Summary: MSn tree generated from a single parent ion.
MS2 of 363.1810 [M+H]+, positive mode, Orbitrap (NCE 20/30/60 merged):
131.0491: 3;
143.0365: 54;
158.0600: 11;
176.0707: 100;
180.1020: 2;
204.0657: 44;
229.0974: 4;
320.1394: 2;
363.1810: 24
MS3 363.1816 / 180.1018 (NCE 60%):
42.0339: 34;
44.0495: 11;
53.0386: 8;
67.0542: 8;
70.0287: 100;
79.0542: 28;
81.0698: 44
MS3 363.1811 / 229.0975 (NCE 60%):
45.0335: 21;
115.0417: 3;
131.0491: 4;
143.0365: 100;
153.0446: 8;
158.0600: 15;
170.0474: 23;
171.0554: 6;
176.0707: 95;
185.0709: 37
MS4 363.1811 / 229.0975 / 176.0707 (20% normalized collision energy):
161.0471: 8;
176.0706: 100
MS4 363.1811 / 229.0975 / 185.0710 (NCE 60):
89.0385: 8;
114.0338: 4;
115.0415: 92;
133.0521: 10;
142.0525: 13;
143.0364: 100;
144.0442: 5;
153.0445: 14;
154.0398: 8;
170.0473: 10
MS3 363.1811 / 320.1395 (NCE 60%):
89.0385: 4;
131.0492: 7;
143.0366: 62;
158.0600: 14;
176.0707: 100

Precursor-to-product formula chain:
C21H23N4O2+, minus C8H10N2 gives C13H13N2O2+, minus C3H3N gives C10H10NO2+
C21H23N4O2+, minus C8H10N2 gives C13H13N2O2+, minus C2H4O gives C11H9N2O+
C21H23N4O2+, minus C2H5N gives C19H18N3O2+
Identify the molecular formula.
C21H22N4O2
Which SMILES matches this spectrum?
COc1nc(C(=O)N2CCN(c3cnccc3C)CC2)cc2ccccc12
